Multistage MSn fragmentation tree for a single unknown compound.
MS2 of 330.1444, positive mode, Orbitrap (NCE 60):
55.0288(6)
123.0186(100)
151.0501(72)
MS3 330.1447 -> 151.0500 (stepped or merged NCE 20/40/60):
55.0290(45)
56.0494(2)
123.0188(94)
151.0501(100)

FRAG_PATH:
C17H20N3O4+ -(C10H13NO2)-> C7H7N2O2+
adduct	[M+H]+
formula	C17H19N3O4
smiles	COC(=O)C(Cc1ccccc1)NC(=O)c1cnn2c1OCCC2
